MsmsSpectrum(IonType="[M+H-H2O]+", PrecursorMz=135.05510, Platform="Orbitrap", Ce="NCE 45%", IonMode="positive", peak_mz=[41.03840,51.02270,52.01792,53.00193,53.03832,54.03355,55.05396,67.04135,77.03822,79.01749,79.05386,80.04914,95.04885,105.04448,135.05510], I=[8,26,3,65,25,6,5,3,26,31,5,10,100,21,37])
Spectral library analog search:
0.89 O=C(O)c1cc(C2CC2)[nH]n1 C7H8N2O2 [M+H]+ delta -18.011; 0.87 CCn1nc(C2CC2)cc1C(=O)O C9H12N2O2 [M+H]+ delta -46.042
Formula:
C7H8N2O2
Note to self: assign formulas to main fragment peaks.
105.04448 C6H5N2+, 41.03840 C3H5+
Which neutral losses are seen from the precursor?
CH2O (formaldehyde) to 105.04448
In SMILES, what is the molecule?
O=C(O)c1cc2n(n1)CCC2
What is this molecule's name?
5,6-dihydro-4H-pyrrolo[1,2-b]pyrazole-2-carboxylic acid
